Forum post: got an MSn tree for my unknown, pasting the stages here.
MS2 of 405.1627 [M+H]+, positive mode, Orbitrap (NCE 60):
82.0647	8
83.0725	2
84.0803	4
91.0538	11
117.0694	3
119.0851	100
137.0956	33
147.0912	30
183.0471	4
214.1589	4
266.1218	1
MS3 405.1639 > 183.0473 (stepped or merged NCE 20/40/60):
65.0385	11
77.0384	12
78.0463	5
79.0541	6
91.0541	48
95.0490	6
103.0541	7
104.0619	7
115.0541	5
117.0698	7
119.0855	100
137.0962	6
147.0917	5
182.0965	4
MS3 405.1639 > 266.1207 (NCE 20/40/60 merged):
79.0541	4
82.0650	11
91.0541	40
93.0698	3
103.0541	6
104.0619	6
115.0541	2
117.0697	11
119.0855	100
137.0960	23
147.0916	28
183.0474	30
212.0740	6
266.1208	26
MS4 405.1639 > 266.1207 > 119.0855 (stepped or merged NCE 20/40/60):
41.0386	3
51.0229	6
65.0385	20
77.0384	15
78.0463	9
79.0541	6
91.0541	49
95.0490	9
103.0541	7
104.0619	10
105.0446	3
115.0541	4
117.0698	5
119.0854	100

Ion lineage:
C21H26FN2O3S+ -(C12H15FN2O)-> C9H11O2S+
C21H26FN2O3S+ -(C7H6FNO)-> C14H20NO2S+ -(C5H9NO2S)-> C9H11+
Suggest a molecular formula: C21H25FN2O3S. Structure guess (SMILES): N1(S(=O)(=O)c2c(C)cc(C)cc2C)CCCC(C(=O)Nc2ccccc2F)C1.
